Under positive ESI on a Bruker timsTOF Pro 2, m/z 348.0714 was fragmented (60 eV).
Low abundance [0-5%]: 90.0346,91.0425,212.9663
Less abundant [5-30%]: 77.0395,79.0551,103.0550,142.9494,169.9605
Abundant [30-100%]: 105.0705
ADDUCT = [M+H]+
NEUTRAL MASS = 347.0633
PRECURSOR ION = C16H19BrN3O+
FORMULA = C16H18BrN3O
GROUPS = urea; benzene ring; pyridine; aryl bromide
SMILES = Cc1ccc(CN(C)C(=O)Nc2ccc(Br)c(C)n2)cc1
